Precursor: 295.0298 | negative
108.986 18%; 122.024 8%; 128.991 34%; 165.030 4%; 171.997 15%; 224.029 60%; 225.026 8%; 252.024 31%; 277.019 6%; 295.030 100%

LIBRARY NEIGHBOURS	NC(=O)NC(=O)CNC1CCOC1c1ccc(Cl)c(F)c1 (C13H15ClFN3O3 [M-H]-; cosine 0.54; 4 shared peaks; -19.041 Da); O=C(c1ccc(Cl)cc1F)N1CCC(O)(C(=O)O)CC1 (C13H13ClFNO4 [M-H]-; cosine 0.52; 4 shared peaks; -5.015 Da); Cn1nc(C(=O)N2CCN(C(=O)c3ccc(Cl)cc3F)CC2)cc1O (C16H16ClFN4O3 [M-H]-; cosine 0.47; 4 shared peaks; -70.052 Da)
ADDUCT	[M-H]-
CANDIDATE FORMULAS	C15H14Cl2O2 (0.0 ppm), C5H12Cl2F2N6O2 (+1.3 ppm), C13H10ClFN2O3 (+2.3 ppm), C7H11ClFN6O2P (+5.8 ppm), C8H12F4O5S (+9.9 ppm); 70 CHNOPSFCl formulas within 10 ppm
FORMULA	C13H10ClFN2O3
FRAGMENTS	252.024 C12H8ClFNO2-; 224.029 C11H8ClFNO-; 171.997 C7H4ClFNO-; 128.991 C6H3ClF-; 122.024 C6H4NO2-
NEUTRAL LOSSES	CHNO (isocyanic acid) to 252.024
SMILES	NC(=O)c1ccc(CNC(=O)c2ccc(Cl)c(F)c2)o1
INSTRUMENT	Bruker timsTOF Pro 2
COLLISION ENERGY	20/40/60 eV combined
CCS	167.2
